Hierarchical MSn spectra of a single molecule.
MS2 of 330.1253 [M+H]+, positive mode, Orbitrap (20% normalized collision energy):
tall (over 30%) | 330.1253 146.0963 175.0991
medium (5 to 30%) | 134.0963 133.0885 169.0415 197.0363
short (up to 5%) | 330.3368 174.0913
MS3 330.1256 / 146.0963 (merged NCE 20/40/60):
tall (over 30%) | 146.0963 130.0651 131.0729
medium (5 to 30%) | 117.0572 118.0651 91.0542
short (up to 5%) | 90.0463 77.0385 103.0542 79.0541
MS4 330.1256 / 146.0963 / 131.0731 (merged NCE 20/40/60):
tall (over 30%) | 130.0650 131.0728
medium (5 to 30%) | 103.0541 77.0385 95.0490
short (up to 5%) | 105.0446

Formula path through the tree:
C19H21ClNO2+, minus C9H9ClO2 gives C10H12N+, minus CH3 gives C9H9N+
Q: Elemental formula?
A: C19H20ClNO2
Q: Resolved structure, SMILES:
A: Cc1cc(OCC(=O)N2c3ccccc3CC2C)cc(C)c1Cl
Q: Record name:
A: 1-[(4-chloro-3,5-dimethylphenoxy)acetyl]-2-methylindoline
